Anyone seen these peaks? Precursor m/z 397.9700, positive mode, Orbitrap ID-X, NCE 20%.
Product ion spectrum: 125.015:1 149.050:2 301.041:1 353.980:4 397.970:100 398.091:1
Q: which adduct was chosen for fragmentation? [M+H]+. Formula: C15H10BrClFN3O2. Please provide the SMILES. Cn1cnc2c(F)c(Nc3ccc(Br)cc3Cl)c(C(=O)O)cc21.
